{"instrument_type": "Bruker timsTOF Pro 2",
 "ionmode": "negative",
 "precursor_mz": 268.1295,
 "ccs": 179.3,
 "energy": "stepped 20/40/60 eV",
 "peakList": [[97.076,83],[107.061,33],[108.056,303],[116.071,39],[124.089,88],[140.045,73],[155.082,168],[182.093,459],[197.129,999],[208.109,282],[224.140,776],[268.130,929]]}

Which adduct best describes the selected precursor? [M-H]-. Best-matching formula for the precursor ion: C12H18N3O4-. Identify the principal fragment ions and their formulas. 224.140 C11H18N3O2-, 208.109 C10H14N3O2-, 182.093 C8H12N3O2-, 155.082 C7H11N2O2-, 140.045 C5H6N3O2-, 124.089 C6H10N3-, 108.056 C5H6N3-, 97.076 C5H9N2-. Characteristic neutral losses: CO2 (carbon dioxide) to 224.140. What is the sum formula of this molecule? C12H19N3O4. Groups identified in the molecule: carboxylic acid; amide; pyrazole. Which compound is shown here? 2-methyl-2-{4-[2-(propan-2-yloxy)acetamido]-1H-pyrazol-1-yl}propanoic acid. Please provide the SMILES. CC(C)OCC(=O)Nc1cnn(C(C)(C)C(=O)O)c1.
